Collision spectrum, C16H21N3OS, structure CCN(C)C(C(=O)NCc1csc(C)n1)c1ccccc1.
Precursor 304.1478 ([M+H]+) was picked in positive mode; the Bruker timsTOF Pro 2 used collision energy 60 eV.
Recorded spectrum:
70.995 [0.15]
83.061 [0.04] C4H7N2+
91.055 [0.18] C7H7+
103.055 [0.04] C8H7+
112.022 [0.30] C5H6NS+
115.054 [0.04] C9H7+
118.066 [0.03] C8H8N+
120.081 [0.78] C8H10N+
127.032 [0.03] C5H7N2S+
132.081 [0.10] C9H10N+
147.027 [0.19]
148.113 [1.00] C10H14N+
188.053 [0.03]
Ion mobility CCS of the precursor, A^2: 172.6
